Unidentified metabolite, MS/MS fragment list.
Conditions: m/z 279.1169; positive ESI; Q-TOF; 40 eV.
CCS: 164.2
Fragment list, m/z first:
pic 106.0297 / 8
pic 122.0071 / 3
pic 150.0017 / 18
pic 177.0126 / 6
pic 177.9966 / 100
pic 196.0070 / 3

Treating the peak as [M+H]+ leaves a neutral of 279.1169 - 1.0073 = 278.1096 Da.
Accurate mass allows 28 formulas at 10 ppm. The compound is C14H18N2O2S (+2.6 ppm, 7 rings plus double bonds).
Given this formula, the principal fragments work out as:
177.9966 C8H4NO2S+, loss of C6H15N
177.0126 C8H5N2OS+, loss of C6H14O
150.0017 C7H4NOS+, loss of C7H15NO
We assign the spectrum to 2-(furan-3-yl)-N,N-bis(propan-2-yl)-1,3-thiazole-4-carboxamide, formula C14H18N2O2S, SMILES CC(C)N(C(=O)c1csc(-c2ccoc2)n1)C(C)C.
